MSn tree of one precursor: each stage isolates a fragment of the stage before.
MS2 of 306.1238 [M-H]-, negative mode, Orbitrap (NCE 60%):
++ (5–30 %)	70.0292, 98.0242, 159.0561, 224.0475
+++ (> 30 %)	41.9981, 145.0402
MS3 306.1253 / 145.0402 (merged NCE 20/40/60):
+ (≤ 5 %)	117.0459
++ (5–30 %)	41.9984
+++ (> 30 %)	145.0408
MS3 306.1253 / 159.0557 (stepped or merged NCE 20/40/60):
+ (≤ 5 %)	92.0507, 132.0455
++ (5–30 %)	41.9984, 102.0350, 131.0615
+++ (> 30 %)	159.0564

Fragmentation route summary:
C18H16N3O2-, minus C10H11NO gives C8H5N2O-
C18H16N3O2-, minus C9H9NO gives C9H7N2O-
- Neutral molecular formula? C18H17N3O2
- What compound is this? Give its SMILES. Cc1ccc(C)c(NC(=O)Cn2cnc3ccccc3c2=O)c1
